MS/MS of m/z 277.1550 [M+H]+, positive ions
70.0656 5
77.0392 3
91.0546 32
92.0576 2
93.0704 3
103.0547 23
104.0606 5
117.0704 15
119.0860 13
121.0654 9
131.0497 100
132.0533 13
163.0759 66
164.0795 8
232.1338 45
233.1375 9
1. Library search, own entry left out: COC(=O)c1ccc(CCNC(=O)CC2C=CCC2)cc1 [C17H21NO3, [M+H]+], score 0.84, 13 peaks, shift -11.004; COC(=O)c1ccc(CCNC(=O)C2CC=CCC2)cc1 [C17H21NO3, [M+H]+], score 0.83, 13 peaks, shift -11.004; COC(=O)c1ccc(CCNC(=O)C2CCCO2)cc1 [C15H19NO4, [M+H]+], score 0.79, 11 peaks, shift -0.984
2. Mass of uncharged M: 276.1474
3. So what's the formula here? C15H20N2O3
4. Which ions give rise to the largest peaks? 232.1338 C14H18NO2+; 163.0759 C10H11O2+; 131.0497 C9H7O+; 103.0547 C8H7+; 91.0546 C7H7+
5. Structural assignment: COC(=O)c1ccc(CCN2CCCC2C(N)=O)cc1
6. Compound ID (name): methyl 4-[2-(2-carbamoylpyrrolidin-1-yl)ethyl]benzoate
7. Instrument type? Bruker timsTOF Pro 2
8. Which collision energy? 40 eV
9. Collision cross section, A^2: 167.6
